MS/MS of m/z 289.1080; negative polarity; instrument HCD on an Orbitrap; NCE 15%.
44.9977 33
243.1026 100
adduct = [M+HCOO]-
formula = C15H16O3
fragments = 243.1026 C15H15O3-
class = Stilbenes
np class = Shikimates and Phenylpropanoids > Stilbenoids
smiles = c1cccc(CCc2cc(O)cc(OC)c2)c1O
name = Batatasin IV
